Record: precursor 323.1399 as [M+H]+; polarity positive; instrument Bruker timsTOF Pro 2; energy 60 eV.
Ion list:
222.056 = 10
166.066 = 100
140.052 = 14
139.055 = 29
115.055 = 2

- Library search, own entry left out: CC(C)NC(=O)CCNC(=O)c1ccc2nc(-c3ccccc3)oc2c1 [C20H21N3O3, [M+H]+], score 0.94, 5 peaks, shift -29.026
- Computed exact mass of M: 322.1317
- Formulas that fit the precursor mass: C19H18N2O3 (+2.7 ppm), C9H19FN8O2S (-2.9 ppm), C16H22ClF3O (+4.6 ppm), C24H18O (-9.8 ppm); 48 CHNOPSFCl formulas within 10 ppm
- Elemental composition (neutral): C19H18N2O3
- Report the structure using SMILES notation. c1cccc(-c2nc3ccc(C(=O)N4CCC(O)CC4)cc3o2)c1
- Name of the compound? 1-(2-phenyl-1,3-benzoxazole-6-carbonyl)piperidin-4-ol
